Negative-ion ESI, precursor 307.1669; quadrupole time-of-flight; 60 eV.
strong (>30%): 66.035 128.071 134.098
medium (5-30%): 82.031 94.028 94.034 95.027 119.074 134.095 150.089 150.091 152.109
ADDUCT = [M-H]-
NEUTRAL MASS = 308.1736
PRECURSOR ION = C16H23N2O4-
FRAGMENTS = 134.098 C9H12N-; 128.071 C6H10NO2-; 66.035 C4H4N-
FORMULA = C16H24N2O4
RDBE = 6
GROUPS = carboxylic acid; amide; pyrrolidine
SMILES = CC1CN(C(=O)CCc2ncc(C(C)(C)C)o2)CC1C(=O)O
